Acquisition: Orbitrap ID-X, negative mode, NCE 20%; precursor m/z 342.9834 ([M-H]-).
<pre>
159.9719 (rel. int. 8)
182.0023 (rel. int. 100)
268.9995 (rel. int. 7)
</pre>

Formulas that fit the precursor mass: C9H10ClF5O4S (-0.5 ppm), C12H10Cl2N4O2S (+1.5 ppm), C12H6F2N2O6S (-2.3 ppm), C18H4F4OS (-3.6 ppm); 66 CHNOPSFCl formulas within 5 ppm. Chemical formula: C12H10Cl2N4O2S. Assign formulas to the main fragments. 182.0023 C6H4N3O2S-; 159.9719 C6H4Cl2N-. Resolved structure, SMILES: C(Sc1nc(=O)c(C)n[nH]1)C(=O)Nc1c(Cl)cccc1Cl.
